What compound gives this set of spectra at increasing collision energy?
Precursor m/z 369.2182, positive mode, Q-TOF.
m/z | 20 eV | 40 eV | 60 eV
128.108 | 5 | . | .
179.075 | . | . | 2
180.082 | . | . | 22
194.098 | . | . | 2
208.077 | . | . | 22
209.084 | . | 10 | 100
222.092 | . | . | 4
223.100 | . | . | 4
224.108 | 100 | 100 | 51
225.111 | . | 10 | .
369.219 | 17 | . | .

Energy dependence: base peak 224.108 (C15H14NO+) at low CE -> 209.084 (C14H11NO+) at high CE.
Adduct: [M+H]+
Formula: C22H28N2O3
Smiles: Cc1cccc(Nc2ccccc2C(=O)NCC2(CCO)CCOC2)c1C
Name: 2-[(2,3-dimethylphenyl)amino]-N-{[3-(2-hydroxyethyl)oxolan-3-yl]methyl}benzamide
